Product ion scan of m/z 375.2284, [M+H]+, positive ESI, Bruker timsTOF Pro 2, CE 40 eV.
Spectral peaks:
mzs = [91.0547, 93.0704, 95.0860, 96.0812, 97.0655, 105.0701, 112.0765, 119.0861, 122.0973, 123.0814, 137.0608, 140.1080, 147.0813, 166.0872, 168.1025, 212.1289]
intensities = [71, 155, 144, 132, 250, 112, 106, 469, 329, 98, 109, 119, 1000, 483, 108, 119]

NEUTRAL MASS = 374.2206
PRECURSOR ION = C21H31N2O4+
FRAGMENTS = 166.0872 C9H12NO2+; 147.0813 C10H11O+; 122.0973 C8H12N+; 119.0861 C9H11+; 97.0655 C6H9O+
FORMULA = C21H30N2O4
RDBE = 8
GROUPS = alcohol; urea; benzene ring; piperidine
SMILES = CCOC1CC(O)C12CCN(C(=O)NC1COc3c1ccc(C)c3C)CC2
